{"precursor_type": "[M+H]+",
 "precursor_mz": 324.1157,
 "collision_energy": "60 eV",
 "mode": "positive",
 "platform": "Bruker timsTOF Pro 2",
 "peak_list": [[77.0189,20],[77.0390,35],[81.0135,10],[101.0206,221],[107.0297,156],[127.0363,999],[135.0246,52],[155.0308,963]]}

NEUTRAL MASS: 323.1081
PRECURSOR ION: C15H16F2N3O3+
FRAGMENTS: 155.0308 C8H5F2O+; 127.0363 C7H5F2+; 107.0297 C7H4F+
DIAGNOSTIC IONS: 77.0390 = phenyl
FORMULA: C15H15F2N3O3
RDBE: 9
GROUPS: amide, benzene ring, piperidine, aryl fluoride
SMILES: Cc1ccc(F)c(C(=O)N2CCC(c3n[nH]c(=O)o3)CC2)c1F
